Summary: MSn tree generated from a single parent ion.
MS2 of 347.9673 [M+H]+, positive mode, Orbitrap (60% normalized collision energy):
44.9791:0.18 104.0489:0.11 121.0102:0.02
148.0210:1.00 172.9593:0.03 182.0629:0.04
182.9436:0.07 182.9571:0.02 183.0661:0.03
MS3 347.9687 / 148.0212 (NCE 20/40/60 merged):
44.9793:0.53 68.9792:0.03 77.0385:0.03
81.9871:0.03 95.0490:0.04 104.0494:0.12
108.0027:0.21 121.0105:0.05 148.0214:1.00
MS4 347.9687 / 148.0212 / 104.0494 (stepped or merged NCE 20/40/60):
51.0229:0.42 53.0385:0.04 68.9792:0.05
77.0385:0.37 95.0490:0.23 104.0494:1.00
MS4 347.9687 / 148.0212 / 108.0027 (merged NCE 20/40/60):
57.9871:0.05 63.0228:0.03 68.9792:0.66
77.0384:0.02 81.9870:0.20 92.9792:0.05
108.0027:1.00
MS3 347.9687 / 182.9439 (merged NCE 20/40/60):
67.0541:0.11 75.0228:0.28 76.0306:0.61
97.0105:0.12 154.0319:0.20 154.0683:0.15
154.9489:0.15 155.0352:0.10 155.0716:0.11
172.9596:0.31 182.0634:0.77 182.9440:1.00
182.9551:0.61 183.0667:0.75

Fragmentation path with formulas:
C15H11BrNO2S+, minus C7H5BrO2 gives C8H6NS+, minus CS gives C7H6N+
C15H11BrNO2S+, minus C7H5BrO2 gives C8H6NS+, minus C2H2N gives C6H4S+
C15H11BrNO2S+, minus C8H7NOS gives C7H4BrO+
Q: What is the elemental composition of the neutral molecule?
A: C15H10BrNO2S
Q: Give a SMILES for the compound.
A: O=C(OCc1nc2ccccc2s1)c1cccc(Br)c1
